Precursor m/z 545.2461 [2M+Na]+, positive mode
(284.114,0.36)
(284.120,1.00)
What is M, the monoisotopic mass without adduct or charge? 261.1277
Give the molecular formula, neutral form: C14H16FN3O
Instrument: Bruker timsTOF Pro 2
Collision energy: 40 eV
CCS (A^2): 228.9
